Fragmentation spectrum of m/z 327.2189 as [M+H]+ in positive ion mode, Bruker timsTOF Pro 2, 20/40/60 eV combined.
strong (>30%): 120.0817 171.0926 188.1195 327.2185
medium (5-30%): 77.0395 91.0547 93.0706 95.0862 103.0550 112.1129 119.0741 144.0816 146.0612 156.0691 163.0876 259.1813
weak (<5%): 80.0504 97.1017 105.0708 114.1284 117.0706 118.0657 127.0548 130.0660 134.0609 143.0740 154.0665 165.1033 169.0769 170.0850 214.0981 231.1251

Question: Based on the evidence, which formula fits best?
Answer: C19H26N4O
Question: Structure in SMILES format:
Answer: CC1(C)CCCC1NC(=O)NCc1cccc(Cn2cccn2)c1
Question: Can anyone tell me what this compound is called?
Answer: 3-(2,2-dimethylcyclopentyl)-1-({3-[(1H-pyrazol-1-yl)methyl]phenyl}methyl)urea
